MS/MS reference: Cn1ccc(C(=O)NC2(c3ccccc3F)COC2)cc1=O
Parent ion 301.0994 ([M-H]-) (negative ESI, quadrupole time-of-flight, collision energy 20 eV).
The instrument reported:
tall (30-100%): 251.083 [C15H11N2O2-]	209.072 [C13H9N2O-]	133.040 [C7H5N2O-]	281.092 [C16H13N2O3-]
medium (5-30%): 157.040 [C9H5N2O-]	271.089 [C15H12FN2O2-]
short (0-5%): 132.033 [C7H4N2O-]	301.100 [C16H14FN2O3-]	233.070 [C15H9N2O-]
